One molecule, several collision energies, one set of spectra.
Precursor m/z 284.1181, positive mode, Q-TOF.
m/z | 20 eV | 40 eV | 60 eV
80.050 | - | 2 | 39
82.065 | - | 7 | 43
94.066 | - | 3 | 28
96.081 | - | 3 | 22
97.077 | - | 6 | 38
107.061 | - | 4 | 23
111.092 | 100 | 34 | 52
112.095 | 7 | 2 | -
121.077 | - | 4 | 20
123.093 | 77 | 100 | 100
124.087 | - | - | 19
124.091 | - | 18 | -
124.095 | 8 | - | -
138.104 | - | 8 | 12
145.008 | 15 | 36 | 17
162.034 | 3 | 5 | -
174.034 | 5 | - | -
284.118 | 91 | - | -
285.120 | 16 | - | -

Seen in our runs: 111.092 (C6H11N2+) tops the low-energy scan, 123.093 (C7H11N2+) tops the high-energy scan.
Ion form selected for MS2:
[M+H]+
Which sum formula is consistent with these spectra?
C11H17N5O2S
Top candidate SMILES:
Cc1nn(C)c(C)c1CNS(=O)(=O)c1cnn(C)c1
